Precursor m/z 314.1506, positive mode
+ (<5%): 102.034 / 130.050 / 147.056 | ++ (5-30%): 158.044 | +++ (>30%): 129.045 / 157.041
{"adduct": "[M+H]+", "formula": "C17H19N3O3", "rdbe": "10", "groups": "carboxylic acid; amide; benzene ring; piperidine", "name": "3-[1-(quinoxaline-6-carbonyl)piperidin-3-yl]propanoic acid", "smiles": "O=C(O)CCC1CCCN(C(=O)c2ccc3nccnc3c2)C1", "instrument": "Bruker timsTOF Pro 2", "collision_energy": "40 eV", "ccs": "171.8"}
